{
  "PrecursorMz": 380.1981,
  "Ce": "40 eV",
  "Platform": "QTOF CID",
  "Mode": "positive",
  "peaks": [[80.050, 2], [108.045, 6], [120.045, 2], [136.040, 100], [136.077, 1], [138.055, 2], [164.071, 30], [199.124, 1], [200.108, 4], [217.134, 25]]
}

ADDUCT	[M+H]+
NEUTRAL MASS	379.1896
FORMULA	C22H25N3O3
FRAGMENTS	217.134 C13H17N2O+; 164.071 C9H10NO2+; 136.040 C7H6NO2+
SMILES	CCOc1nc(C)ccc1C(=O)N1CCC(C2C(=O)Nc3ccccc32)CC1
NAME	3-[1-(2-ethoxy-6-methylpyridine-3-carbonyl)piperidin-4-yl]-2,3-dihydro-1H-indol-2-one
